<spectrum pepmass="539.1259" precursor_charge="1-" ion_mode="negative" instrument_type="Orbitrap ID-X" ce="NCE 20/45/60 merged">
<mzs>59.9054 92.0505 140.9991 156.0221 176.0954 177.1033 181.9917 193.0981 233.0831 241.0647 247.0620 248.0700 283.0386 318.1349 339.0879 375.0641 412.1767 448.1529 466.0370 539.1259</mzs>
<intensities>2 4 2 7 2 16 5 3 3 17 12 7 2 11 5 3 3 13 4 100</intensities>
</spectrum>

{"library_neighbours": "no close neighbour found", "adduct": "[M-H]-", "formula": "C25H25ClN6O4S", "fragments": "466.0370 C21H13ClN5O4S-; 181.9917 C7H4NO3S-; 177.1033 C10H13N2O-; 156.0221 C7H7ClNO-; 92.0505 C6H6N-", "groups": "amide, methoxy, primary amine, aniline nitrogen, sulfonamide, benzene ring, aryl chloride", "name": "Pilaralisib", "smiles": "COc1ccc(Cl)c(Nc2nc3ccccc3nc2NS(=O)(=O)c2cccc(NC(=O)C(C)(C)N)c2)c1"}
